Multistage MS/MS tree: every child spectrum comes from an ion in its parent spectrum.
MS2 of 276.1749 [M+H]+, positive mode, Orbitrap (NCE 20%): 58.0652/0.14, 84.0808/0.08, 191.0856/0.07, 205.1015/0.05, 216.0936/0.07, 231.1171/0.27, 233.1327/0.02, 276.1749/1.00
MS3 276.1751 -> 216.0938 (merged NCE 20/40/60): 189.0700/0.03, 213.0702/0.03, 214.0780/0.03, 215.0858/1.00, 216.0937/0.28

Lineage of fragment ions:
C20H22N+ -(C3H10N)-> C17H12+
Formula	C20H21N
Class	Dibenzocycloheptenes
Smiles	c12ccccc1C=Cc1ccccc1C2=CCCN(C)C
Name	cyclobenzaprine
